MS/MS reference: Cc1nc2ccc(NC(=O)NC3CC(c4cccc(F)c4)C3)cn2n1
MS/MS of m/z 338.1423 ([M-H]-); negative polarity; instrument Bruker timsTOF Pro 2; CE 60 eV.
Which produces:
| mz | RA |
| :--- | :--- |
| 77.0150 | 141 |
| 78.0229 | 1000 |
| 79.0309 | 492 |
| 132.0442 | 320 |
| 147.0671 | 453 |
| 183.0094 | 25 |
Ion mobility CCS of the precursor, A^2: 191.1
